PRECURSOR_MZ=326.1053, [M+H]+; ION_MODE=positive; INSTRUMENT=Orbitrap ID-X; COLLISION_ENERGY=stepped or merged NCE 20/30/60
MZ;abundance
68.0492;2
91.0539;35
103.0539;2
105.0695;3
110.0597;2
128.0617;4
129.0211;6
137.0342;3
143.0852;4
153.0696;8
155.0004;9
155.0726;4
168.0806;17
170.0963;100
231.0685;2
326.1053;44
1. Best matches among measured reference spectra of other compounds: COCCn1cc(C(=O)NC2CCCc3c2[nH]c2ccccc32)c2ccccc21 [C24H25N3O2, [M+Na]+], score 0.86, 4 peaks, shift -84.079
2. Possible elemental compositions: C10H17ClF5N3O (0.0 ppm), C13H21F2NO2S2 (-0.5 ppm), C18H16ClN3O (-0.5 ppm), C15H19NO5S (-1.1 ppm), C8H16F5N5OS (-4.8 ppm); 26 CHNOPSFCl formulas within 5 ppm
3. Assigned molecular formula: C18H16ClN3O
4. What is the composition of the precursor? C18H17ClN3O+
5. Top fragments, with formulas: 170.0963 C12H12N+; 168.0806 C12H10N+; 155.0004 C6H4ClN2O+; 153.0696 C12H9+; 91.0539 C7H7+
6. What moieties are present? amide, benzene ring, pyridine, aryl chloride
7. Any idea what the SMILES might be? O=C(Nc1ccc(Cl)nc1)C(Cc1ccccc1)n1cccc1
